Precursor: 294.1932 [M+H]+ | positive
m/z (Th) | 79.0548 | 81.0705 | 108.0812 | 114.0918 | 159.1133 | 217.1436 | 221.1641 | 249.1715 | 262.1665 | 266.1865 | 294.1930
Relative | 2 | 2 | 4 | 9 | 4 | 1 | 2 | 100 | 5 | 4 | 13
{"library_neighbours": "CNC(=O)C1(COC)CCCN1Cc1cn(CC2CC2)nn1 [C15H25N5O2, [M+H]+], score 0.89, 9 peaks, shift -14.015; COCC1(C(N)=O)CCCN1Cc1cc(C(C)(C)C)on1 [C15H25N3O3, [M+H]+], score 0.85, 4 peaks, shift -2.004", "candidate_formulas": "C14H23N5O2 (+2.6 ppm), C14H31NOS2 (+4.2 ppm), C9H21F2N9 (-9.8 ppm); 9 CHNOPSFCl formulas within 10 ppm", "formula": "C14H23N5O2", "rdbe": "6", "name": "1-{[1-(cyclopropylmethyl)-1H-1,2,3-triazol-4-yl]methyl}-2-(methoxymethyl)pyrrolidine-2-carboxamide", "smiles": "COCC1(C(N)=O)CCCN1Cc1cn(CC2CC2)nn1", "instrument": "Bruker timsTOF Pro 2", "collision_energy": "20 eV", "ccs": "170.9"}
